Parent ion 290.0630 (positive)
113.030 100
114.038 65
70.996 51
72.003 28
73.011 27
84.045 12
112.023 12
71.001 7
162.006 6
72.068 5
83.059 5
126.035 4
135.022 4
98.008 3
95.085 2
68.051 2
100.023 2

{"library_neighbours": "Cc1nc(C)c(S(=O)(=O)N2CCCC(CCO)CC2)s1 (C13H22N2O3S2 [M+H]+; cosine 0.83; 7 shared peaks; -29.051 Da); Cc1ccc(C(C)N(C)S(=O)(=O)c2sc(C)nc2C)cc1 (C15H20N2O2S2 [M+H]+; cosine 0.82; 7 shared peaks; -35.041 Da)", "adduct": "[M+H]+", "formula": "C10H15N3O3S2", "fragments": "135.022 C3H7N2O2S+; 114.038 C5H8NS+; 113.030 C5H7NS+; 112.023 C5H6NS+; 84.045 C4H6NO+; 83.059 C4H7N2+; 72.068 C3H8N2+", "smiles": "CC(=O)NC1CN(S(=O)(=O)c2sc(C)nc2C)C1", "instrument": "Bruker timsTOF Pro 2", "collision_energy": "60 eV", "ccs": "156.4"}
